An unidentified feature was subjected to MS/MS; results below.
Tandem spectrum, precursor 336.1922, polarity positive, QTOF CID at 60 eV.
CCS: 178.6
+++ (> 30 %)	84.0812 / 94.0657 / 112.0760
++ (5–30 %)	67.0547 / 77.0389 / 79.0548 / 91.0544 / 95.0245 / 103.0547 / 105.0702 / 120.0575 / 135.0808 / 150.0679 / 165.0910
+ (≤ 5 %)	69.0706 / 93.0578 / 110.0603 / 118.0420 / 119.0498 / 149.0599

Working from [M+H]+: M = 336.1922 - 1.0073 = 335.1849 Da.
formula_candidates=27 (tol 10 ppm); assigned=C17H25N3O4; error=+1.2 ppm; rdbe=7
Fragments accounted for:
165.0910 C10H13O2+, loss of C7H13N3O2
150.0679 C7H8N3O+, loss of C10H18O3
112.0760 C6H10NO+, loss of C11H16N2O3
105.0702 C8H9+, loss of C9H17N3O4
103.0547 C8H7+, loss of C9H19N3O4
94.0657 C6H8N+, loss of C11H18N2O4
84.0812 C5H10N+, loss of C12H16N2O4; tetrahydropyridinium (piperidine type)
79.0548 C6H7+, loss of C11H19N3O4
77.0389 C6H5+, loss of C11H21N3O4; phenyl
Product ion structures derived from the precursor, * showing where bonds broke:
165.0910 *CCc1ccc(OC)cc1OC
84.0812 *C1CCN(*)CC1
All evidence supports C17H25N3O4 with the connectivity COc1ccc(CCNC(=O)N2CCC(C(N)=O)CC2)c(OC)c1.
